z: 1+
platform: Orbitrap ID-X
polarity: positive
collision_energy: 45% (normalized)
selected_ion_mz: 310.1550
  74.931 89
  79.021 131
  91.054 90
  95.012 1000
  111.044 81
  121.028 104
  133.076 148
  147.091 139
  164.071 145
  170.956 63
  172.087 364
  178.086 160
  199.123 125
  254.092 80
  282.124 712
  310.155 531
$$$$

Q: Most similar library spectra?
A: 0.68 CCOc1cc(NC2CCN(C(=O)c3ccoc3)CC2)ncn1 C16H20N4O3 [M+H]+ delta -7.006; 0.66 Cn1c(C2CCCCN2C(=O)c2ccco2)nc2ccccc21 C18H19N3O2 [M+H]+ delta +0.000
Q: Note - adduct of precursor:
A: [M+H]+
Q: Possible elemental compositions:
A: C18H19N3O2 (0.0 ppm), C10H21ClFN7O (-0.9 ppm), C8H17F2N9O2 (+1.3 ppm), C13H22F3N3S (-3.0 ppm); 14 CHNOPSFCl formulas within 5 ppm
Q: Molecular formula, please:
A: C18H19N3O2
Q: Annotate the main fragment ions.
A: 282.124 C16H16N3O2+, 172.087 C10H10N3+, 133.076 C8H9N2+
Q: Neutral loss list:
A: C2H4 (ethylene) to 282.124
Q: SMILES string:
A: CCOc1ccc(C=Nc2nc3ccccc3n2CC)c(O)c1
